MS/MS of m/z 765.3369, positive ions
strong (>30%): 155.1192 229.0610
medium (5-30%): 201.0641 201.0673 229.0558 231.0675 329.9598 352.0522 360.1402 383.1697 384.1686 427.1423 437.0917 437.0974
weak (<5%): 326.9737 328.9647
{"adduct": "[2M+H]+", "neutral_mass": "382.1641", "formula": "C20H22N4O4", "rdbe": "12", "groups": "amide; benzene ring; pyridine; pyrrolidine", "smiles": "O=C(NCC(=O)N1CCCC1C(=O)NC1CC1)c1cnc2ccccc2c1O", "name": "N-{2-[2-(cyclopropylcarbamoyl)pyrrolidin-1-yl]-2-oxoethyl}-4-hydroxyquinoline-3-carboxamide", "instrument": "Bruker timsTOF Pro 2", "collision_energy": "40 eV", "ccs": "267.2"}
